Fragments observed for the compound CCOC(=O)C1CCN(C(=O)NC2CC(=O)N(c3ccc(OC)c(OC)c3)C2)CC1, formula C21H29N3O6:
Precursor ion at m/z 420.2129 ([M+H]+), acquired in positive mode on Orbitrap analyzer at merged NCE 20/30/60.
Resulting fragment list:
> 220.097,100
> 420.212,22
> 184.097,16
> 189.078,14
> 192.102,13
> 156.102,10
> 201.123,9
> 84.081,8
> 202.107,8
> 160.075,7
> 161.083,7
> 128.070,6
> 152.070,6
> 138.067,5
> 158.118,4
> 263.103,3
